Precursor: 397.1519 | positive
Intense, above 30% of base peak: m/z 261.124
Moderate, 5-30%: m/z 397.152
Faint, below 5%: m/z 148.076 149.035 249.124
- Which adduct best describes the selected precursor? [M+H]+
- Predicted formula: C20H20N4O5
- What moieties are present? amide, aniline nitrogen, benzene ring, morpholine, furan
- Inferred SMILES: O=C(C1CN(Cc2nc(-c3ccco3)no2)c2ccccc2O1)N1CCOCC1
- Instrument: Bruker timsTOF Pro 2
- Energy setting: 20 eV
- CCS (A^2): 186.0
